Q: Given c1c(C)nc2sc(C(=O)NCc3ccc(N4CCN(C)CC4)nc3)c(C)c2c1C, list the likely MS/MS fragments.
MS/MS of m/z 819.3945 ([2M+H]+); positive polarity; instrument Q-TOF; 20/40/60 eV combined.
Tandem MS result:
178.1344:29 190.1345:210 353.1442:178 410.2020:999
